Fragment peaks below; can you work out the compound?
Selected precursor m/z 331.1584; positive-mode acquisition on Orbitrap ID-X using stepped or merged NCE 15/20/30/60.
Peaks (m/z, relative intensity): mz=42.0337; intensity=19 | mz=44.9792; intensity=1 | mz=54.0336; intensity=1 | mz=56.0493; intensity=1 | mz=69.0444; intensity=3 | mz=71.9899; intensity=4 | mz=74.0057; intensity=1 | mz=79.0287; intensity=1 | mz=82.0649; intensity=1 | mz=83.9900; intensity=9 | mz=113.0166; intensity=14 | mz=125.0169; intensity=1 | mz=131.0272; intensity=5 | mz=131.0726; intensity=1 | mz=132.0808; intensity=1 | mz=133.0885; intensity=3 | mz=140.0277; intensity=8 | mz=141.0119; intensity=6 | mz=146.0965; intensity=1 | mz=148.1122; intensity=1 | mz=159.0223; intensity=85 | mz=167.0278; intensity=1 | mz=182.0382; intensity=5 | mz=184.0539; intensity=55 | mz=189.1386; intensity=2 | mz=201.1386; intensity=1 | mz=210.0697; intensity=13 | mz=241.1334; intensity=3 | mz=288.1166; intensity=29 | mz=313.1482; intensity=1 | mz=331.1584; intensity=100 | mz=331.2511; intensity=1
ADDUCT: [M+H]+
NEUTRAL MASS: 330.1514
PRECURSOR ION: C17H23N4OS+
FRAGMENTS: 288.1166 C15H18N3OS+, 210.0697 C9H12N3OS+, 184.0539 C7H10N3OS+, 113.0166 C4H5N2S+, 42.0337 C2H4N+
FORMULA: C17H22N4OS
RDBE: 9
GROUPS: amide, aniline nitrogen, benzene ring, piperazine, thiazole
SMILES: CNc1nc(C(=O)N2CCN(c3cccc(C)c3C)CC2)cs1
